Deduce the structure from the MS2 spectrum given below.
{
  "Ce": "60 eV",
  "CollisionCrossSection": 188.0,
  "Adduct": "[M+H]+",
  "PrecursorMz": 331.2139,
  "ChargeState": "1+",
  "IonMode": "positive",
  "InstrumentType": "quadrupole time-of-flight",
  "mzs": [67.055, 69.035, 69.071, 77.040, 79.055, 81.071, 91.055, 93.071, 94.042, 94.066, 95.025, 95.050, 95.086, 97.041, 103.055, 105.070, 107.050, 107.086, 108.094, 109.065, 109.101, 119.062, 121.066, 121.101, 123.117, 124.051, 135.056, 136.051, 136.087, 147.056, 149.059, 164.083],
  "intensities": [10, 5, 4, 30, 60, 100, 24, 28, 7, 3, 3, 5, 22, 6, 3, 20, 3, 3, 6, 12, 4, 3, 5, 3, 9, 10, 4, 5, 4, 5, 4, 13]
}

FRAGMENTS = 93.071 C7H9+, 91.055 C7H7+, 81.071 C6H9+, 79.055 C6H7+, 77.040 C6H5+
FORMULA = C18H26N4O2
SMILES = CC(C)=CC1C(C(=O)NC2CCN(c3ncc[nH]c3=O)C2)C1(C)C
